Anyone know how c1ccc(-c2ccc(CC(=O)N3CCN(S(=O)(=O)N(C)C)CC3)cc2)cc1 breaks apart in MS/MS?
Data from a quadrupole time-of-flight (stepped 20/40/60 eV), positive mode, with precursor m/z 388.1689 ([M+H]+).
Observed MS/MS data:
85.077 3 [C4H9N2+] / 149.039 15 / 152.063 8 [C12H8+] / 165.071 9 [C13H9+] / 167.087 100 [C13H11+] / 194.097 40 [C14H12N+] / 388.170 29 [C20H26N3O3S+]
Ion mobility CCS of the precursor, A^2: 195.8
